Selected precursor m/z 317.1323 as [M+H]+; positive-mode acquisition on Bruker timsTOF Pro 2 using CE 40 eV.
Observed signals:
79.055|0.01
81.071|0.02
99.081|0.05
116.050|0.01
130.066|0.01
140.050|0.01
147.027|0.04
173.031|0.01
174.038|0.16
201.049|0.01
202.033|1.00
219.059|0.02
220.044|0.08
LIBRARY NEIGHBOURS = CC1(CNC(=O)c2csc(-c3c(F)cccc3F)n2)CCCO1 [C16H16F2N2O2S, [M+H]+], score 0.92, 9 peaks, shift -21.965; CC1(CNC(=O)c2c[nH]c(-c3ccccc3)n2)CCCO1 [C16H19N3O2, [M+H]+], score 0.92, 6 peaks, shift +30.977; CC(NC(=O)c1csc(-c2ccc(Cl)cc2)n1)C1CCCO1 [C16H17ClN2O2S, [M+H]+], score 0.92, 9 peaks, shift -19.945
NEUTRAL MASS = 316.1245
CANDIDATE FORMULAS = C17H20N2O2S (+1.5 ppm), C15H22FO4P (+3.3 ppm), C14H19ClF2N4 (-5.1 ppm), C11H22F2N2O4S (-5.7 ppm), C19H21ClO2 (+6.4 ppm); 52 CHNOPSFCl formulas within 10 ppm
FORMULA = C17H20N2O2S
FRAGMENTS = 202.033 C11H8NOS+; 174.038 C10H8NS+; 99.081 C6H11O+
RDBE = 9
SMILES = Cc1ccccc1-c1nc(C(=O)NCC2(C)CCCO2)cs1
